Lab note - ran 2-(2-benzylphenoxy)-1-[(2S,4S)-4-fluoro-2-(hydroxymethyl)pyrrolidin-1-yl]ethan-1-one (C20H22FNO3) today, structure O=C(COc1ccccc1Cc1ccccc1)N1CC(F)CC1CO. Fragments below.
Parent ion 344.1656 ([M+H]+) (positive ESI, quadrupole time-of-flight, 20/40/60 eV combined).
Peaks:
pic 80.0498 / 21; pic 82.0655 / 37; pic 91.0547 / 885; pic 102.0718 / 203;
pic 120.0826 / 54; pic 121.0652 / 24; pic 130.0673 / 91; pic 132.0828 / 170;
pic 143.0763 / 33; pic 160.0779 / 68; pic 179.0861 / 24; pic 197.0969 / 70;
pic 266.1191 / 159; pic 326.1558 / 134; pic 344.1655 / 999
CCS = 176.3
